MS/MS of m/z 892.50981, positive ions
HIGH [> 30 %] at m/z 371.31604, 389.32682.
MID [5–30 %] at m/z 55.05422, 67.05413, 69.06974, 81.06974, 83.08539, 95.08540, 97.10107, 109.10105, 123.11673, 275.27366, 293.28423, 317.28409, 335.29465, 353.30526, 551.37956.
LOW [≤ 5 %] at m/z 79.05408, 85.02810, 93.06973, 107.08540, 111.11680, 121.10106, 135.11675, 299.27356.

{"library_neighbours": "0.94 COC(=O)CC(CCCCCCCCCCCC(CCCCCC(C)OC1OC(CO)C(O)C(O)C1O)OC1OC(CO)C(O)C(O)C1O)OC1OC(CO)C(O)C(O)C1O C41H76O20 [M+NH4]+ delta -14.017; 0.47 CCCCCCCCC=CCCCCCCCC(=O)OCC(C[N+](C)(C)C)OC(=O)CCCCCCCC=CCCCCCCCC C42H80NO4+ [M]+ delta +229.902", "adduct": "[M+NH4]+", "neutral_mass": "874.4773", "formula": "C40H74O20", "fragments": "389.32682 C22H45O5+; 371.31604 C22H43O4+; 95.08540 C7H11+", "class": "Lipids and lipid-like molecules > Fatty Acyls > Fatty acyl glycosides", "smiles": "CC(CCCCCC(CCCCCCCCCCCC(CC(=O)O)OC1OC(CO)C(O)C(O)C1O)OC1OC(CO)C(O)C(O)C1O)OC1OC(CO)C(O)C(O)C1O", "instrument": "Orbitrap ID-X, MSn scans merged into one pseudo-MS2", "collision_energy": "merged NCE 15/20/40/60"}
